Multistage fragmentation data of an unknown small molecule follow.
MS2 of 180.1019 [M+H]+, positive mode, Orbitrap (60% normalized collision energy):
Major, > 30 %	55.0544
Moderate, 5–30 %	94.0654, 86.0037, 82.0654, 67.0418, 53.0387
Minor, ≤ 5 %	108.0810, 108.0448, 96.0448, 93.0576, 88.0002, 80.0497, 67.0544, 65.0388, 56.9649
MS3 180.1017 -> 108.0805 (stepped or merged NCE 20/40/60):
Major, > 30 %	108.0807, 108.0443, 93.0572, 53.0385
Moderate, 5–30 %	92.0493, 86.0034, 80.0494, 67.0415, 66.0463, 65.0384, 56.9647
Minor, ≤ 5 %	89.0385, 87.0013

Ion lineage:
C10H14NO2+ -(C3H4O2)-> C7H10N+
What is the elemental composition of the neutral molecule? C10H13NO2. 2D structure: Cc1c(C(=O)O)ccn1CC1CC1.
